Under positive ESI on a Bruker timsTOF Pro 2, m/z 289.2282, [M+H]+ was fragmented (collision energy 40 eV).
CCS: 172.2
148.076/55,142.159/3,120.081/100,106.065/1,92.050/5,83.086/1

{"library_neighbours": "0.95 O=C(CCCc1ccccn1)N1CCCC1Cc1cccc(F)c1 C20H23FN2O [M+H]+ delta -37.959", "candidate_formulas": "C15H29FN2O2 (-1.3 ppm), C18H28N2O (+2.6 ppm), C16H33O2P (-3.1 ppm), C17H33ClO (-3.7 ppm), C15H32N2OS (-9.1 ppm); 6 CHNOPSFCl formulas within 10 ppm", "formula": "C18H28N2O", "rdbe": "6", "groups": "amide, pyridine, pyrrolidine", "smiles": "CCC(C)(C)C1CCCN1C(=O)CCCc1ccccn1"}
